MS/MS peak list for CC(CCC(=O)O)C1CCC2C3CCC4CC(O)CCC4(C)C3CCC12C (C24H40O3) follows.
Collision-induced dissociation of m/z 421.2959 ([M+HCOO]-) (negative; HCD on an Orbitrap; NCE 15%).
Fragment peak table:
strong (>30%): 375.2886 [C24H39O3-]
medium (5-30%): 44.9978 [CHO2-] 319.1901 335.1846 421.2940
weak (<5%): 273.1849 [C18H25O2-] 275.2004 [C18H27O2-] 291.1953
